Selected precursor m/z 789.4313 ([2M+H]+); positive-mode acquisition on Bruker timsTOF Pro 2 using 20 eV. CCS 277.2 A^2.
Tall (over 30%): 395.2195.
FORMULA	C21H26N6O2
PRECURSOR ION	C42H53N12O4+
